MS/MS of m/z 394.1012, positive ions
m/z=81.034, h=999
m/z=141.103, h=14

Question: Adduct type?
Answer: [M+H]+
Question: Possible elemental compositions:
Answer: C16H19N5O3S2 (+2.5 ppm), C21H13F2N3O3 (+3.6 ppm), C15H22Cl2FN5S (-4.5 ppm), C15H23NO7S2 (+5.9 ppm), C13H21ClFN7S2 (-8.4 ppm); 164 CHNOPSFCl formulas within 10 ppm
Question: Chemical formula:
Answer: C16H19N5O3S2
Question: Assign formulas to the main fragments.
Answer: 81.034 C5H5O+
Question: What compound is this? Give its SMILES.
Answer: n1oc(NC(=O)CSc2nnc(NCc3ccco3)s2)cc1C(C)(C)C
Question: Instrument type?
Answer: Bruker timsTOF Pro 2
Question: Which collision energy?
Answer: 60 eV
Question: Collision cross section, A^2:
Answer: 198.7
